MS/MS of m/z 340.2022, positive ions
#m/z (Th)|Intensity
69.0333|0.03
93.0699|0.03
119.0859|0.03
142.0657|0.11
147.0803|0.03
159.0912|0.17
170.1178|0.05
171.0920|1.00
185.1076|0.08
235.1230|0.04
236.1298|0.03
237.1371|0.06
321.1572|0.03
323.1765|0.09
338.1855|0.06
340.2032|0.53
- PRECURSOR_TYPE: [M+H]+
- Formulas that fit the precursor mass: C20H25N3O2 (+0.7 ppm), C13H25N9S (-1.3 ppm), C17H26FN3O3 (-2.6 ppm), C16H21N9 (+8.6 ppm), C15H23F2N7 (-10.0 ppm); 29 CHNOPSFCl formulas within 10 ppm
- Predicted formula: C20H25N3O2
- Predicted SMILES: Cc1cc2ccccc2nc1N1CCC(C2OCCC2C(N)=O)CC1
- MS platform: Bruker timsTOF Pro 2
- Energy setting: 40 eV
- Collision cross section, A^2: 177.7
